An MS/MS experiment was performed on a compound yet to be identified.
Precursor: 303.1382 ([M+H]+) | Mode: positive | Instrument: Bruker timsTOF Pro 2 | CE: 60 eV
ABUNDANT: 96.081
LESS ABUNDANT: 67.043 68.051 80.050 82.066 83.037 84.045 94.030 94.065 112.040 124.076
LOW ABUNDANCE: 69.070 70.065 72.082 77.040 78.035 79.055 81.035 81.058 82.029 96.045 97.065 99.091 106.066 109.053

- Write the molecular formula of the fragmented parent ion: C13H23N2O4S+
- Major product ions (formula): 124.076 C7H10NO+; 96.081 C6H10N+; 68.051 C4H6N+
- Loss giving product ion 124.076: C6H13NO3S
- Molecular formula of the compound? C13H22N2O4S
- What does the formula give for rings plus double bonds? 4
- Contained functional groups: amide, lactam, sulfone
- Enter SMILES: CC(C)(C)S(=O)(=O)CC(=O)NC1CC(=O)N(C2CC2)C1
- Structure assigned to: N-(1-cyclopropyl-5-oxopyrrolidin-3-yl)-2-(2-methylpropane-2-sulfonyl)acetamide
